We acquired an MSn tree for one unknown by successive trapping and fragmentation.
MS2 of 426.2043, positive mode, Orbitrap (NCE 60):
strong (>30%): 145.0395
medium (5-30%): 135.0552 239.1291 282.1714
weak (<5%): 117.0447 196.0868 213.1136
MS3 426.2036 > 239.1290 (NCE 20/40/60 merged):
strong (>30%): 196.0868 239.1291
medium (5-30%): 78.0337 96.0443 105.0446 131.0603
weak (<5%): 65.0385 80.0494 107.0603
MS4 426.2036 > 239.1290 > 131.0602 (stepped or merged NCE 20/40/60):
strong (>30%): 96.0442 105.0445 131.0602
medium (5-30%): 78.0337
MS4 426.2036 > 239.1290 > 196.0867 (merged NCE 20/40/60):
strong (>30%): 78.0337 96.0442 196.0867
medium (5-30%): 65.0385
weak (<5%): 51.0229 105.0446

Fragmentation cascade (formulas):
C24H24N7O+ -(C10H9N3O)-> C14H15N4+ -(C6H8N2)-> C8H7N2+
C24H24N7O+ -(C10H9N3O)-> C14H15N4+ -(C2H5N)-> C12H10N3+
{"adduct": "[M+H]+", "formula": "C24H23N7O", "smiles": "c1c(C(=O)N2CCN(c3nc(-c4ccccn4)nc4c3CCC4)CC2)ccc2nc[nH]c12"}
